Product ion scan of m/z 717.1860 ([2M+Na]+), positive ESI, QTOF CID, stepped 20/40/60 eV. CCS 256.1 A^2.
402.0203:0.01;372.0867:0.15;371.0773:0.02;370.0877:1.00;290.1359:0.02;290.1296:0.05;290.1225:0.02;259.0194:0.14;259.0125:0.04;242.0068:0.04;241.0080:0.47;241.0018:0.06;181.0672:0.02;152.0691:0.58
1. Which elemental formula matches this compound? C13H21N3O4S2
2. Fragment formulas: 152.0691 C6H11NNaO2+
3. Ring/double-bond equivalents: 5
4. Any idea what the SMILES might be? CCc1cnc(CCNS(=O)(=O)N2CCCC(C(=O)O)C2)s1
